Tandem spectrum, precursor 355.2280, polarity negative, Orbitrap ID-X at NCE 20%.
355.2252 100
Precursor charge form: [M-H]-
What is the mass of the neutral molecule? 356.2351
Candidate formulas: C23H32O3 (+0.4 ppm), C21H34F2S (+1.0 ppm), C13H30F2N6O3 (+1.5 ppm), C17H33N4O2P (+3.3 ppm), C16H29FN6O2 (+4.7 ppm); 13 CHNOPSFCl formulas within 5 ppm
Which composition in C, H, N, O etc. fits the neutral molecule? C23H32O3
Which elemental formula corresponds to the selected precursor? C23H31O3-
